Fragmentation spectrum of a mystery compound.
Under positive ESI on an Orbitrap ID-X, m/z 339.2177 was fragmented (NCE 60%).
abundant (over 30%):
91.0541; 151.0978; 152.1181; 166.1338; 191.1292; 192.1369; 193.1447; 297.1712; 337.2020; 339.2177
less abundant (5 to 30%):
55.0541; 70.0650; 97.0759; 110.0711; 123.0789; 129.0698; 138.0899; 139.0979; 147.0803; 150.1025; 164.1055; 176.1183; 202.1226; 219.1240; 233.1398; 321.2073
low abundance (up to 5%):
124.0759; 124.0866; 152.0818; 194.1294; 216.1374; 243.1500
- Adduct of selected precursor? [M+H]+
- Write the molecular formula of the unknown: C20H26N4O
- Which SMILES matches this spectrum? Cc1nc(N2CCCC2)nc(C)c1NC(=O)CCCc1ccccc1
